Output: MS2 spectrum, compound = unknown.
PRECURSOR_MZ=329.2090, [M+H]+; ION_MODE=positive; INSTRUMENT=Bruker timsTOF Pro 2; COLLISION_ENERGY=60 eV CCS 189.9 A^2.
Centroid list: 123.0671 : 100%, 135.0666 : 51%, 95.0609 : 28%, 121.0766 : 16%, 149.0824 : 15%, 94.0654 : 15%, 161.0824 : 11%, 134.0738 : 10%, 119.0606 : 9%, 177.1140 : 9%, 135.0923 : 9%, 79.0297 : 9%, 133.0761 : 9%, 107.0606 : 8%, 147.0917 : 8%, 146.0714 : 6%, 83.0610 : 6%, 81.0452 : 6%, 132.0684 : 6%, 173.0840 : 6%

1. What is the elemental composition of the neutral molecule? C17H24N6O
2. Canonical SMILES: Cn1cc(C2CN(c3cc(NCC4CC4)ncn3)CC2CO)cn1
